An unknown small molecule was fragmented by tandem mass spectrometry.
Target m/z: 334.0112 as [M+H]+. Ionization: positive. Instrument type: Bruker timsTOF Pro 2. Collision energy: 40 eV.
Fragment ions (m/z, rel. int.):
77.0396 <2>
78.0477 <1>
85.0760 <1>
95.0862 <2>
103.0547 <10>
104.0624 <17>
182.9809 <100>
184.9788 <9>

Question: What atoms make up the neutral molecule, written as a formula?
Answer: C12H16BrNO3S
Question: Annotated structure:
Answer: Cc1cccc(CNC(=O)C(C)S(C)(=O)=O)c1Br
